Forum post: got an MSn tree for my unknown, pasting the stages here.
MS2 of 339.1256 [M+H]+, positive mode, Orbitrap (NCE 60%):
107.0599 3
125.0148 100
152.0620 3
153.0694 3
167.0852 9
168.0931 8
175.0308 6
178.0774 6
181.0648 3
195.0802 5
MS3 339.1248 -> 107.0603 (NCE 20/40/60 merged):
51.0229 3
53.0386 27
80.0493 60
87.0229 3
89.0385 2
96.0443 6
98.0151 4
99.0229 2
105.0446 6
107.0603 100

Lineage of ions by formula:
C20H20ClN2O+ -(C14H13ClO)-> C6H7N2+
1. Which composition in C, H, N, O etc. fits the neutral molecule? C20H19ClN2O
2. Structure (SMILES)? Clc1ccc(COc2cccc(CNCc3ccccn3)c2)cc1
3. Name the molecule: N-{3-[(4-chlorobenzyl)oxy]benzyl}-N-(2-pyridinylmethyl)amine
